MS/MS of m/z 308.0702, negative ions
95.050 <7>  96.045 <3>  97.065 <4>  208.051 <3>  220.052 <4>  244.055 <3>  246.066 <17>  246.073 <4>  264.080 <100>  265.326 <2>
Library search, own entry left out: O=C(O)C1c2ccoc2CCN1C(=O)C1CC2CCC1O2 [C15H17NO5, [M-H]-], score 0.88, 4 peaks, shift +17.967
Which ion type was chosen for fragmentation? [M-H]-
Anyone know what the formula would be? C15H16ClNO4
Note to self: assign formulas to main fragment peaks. 264.080 C14H15ClNO2-, 244.055 C14H11ClNO-, 220.052 C12H11ClNO-, 97.065 C6H9O-, 95.050 C6H7O-
What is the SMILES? O=C(O)C(NC(=O)C1CC2CCC1O2)c1ccc(Cl)cc1
Instrument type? Bruker timsTOF Pro 2
Energy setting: 20/40/60 eV combined
Collision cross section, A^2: 270.3
